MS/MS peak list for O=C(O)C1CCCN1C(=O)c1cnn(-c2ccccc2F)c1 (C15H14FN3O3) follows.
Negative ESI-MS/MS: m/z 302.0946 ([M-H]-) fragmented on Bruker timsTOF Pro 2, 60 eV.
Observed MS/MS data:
231.0929 / 6 = C13H12FN2O-; 187.0307 / 81; 183.0557 / 22 = C11H7N2O-; 168.0316 / 7 = C10H4N2O-; 162.0667 / 8 = C8H8N3O-; 159.0361 / 100 = C9H4FN2-; 155.0613 / 11 = C10H7N2-; 142.0433 / 4; 142.0290 / 26; 141.0458 / 93 = C9H5N2-; 140.0373 / 25 = C6H6NO3-; 139.0297 / 28 = C9H3N2-; 137.0712 / 8; 134.0409 / 67; 131.0586 / 5 = C5H9NO3-; 114.0550 / 36 = C5H8NO2-; 114.0352 / 19; 110.0405 / 86; 75.0229 / 6 = C6H3-; 65.9972 / 27 = C3NO-
